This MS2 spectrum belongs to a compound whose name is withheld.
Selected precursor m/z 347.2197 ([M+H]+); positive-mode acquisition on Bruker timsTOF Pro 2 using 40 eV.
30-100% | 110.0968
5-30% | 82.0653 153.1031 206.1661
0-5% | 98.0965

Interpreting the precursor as [M+H]+ gives M = 347.2197 - 1.0073, i.e. 346.2124 Da.
Mass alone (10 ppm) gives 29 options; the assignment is C17H26N6O2, error +2.0 ppm, RDBE 8.
Fragment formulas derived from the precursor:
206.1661 C12H20N3+, loss of C5H7N3O2
110.0968 C7H12N+, loss of C10H15N5O2
98.0965 C6H12N+, loss of C11H15N5O2
82.0653 C5H8N+, loss of C12H19N5O2
Structural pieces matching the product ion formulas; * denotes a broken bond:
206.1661 *CN1CCCCC1Cn1nc(C)cc1C
110.0968 *CC1CCCCN1C*
82.0653 *C1CCCCN1*
Hence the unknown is N(C)C(=O)Cc1noc(CN2CCCCC2Cn2nc(C)cc2C)n1, corresponding to C17H26N6O2.
